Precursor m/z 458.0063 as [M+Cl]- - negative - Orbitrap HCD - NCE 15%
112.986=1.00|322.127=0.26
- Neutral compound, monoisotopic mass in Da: 423.0366
- What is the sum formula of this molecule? C19H18ClNO4S2
- Ion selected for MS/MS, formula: C19H18Cl2NO4S2-
